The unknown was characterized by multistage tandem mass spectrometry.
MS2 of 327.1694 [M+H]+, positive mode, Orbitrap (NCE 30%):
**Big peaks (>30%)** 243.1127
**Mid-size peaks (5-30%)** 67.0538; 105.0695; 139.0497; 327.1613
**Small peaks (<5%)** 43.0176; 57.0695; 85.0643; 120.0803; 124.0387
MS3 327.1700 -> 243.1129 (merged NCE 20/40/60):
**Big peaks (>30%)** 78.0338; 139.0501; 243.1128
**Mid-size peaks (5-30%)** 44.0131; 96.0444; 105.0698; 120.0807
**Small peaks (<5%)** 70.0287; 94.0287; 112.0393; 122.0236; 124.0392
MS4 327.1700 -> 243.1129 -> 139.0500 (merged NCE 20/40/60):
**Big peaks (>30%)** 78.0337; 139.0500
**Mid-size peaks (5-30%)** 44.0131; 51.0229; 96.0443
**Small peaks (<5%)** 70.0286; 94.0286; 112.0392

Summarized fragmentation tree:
C19H23N2O3+ -(C5H8O)-> C14H15N2O2+ -(C8H8)-> C6H7N2O2+
1. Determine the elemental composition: C19H22N2O3
2. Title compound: 6-(oxan-4-yloxy)-N-(1-phenylethyl)pyridine-3-carboxamide
3. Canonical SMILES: CC(NC(=O)c1ccc(OC2CCOCC2)nc1)c1ccccc1
